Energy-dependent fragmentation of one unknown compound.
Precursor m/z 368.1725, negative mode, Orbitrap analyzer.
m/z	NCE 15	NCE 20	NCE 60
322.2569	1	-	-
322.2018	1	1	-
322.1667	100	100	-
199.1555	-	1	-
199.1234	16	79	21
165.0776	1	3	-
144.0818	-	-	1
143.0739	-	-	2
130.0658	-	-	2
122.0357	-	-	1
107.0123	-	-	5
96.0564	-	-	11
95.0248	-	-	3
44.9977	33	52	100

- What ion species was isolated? [M+HCOO]-
- Note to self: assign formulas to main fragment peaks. 322.1667 C18H20N5O-; 199.1234 C13H15N2-; 96.0564 C4H6N3-
- Molecular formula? C18H21N5O
- Top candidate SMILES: CC1=Nc2ccccc2C12CCN(C(=O)Nc1cnn(C)c1)CC2
